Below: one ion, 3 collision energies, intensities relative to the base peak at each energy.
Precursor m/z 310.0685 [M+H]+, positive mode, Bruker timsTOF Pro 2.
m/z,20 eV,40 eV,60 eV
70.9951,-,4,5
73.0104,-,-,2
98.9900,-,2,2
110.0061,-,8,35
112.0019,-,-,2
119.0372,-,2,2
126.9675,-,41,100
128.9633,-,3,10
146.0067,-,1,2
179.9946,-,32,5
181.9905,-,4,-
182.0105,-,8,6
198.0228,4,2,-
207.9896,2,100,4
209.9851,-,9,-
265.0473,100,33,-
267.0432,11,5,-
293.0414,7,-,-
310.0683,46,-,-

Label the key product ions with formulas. 265.0473 C12H13N2OS2+; 207.9896 C9H6NOS2+; 179.9946 C8H6NS2+; 110.0061 C5H4NS+
Formula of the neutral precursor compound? C13H15N3O2S2
Structure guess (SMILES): Cc1nc(-c2ccsc2)sc1C(=O)NC(C)(C)C(N)=O
